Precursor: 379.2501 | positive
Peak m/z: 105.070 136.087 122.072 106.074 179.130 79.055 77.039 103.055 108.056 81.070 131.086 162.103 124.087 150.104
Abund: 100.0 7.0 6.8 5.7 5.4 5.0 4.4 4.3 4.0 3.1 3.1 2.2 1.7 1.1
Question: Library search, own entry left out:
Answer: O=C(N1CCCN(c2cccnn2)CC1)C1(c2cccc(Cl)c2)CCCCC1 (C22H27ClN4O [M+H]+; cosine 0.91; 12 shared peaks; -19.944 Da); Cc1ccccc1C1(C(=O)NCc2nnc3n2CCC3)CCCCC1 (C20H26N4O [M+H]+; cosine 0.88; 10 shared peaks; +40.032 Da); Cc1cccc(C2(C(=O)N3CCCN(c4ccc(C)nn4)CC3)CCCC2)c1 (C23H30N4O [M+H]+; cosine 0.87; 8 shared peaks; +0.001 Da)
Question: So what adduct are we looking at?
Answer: [M+H]+
Question: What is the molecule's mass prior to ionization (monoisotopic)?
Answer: 378.2420
Question: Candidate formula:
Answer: C23H30N4O
Question: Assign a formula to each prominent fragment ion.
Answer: 179.130 C9H15N4+, 136.087 C7H10N3+, 122.072 C6H8N3+, 105.070 C8H9+, 79.055 C6H7+
Question: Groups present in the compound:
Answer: amide; benzene ring
Question: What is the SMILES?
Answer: Cc1cccc(C2(C(=O)N3CCCN(c4cccnn4)CC3)CCCCC2)c1
Question: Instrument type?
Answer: Bruker timsTOF Pro 2
Question: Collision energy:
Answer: 60 eV
Question: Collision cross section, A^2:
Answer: 186.2
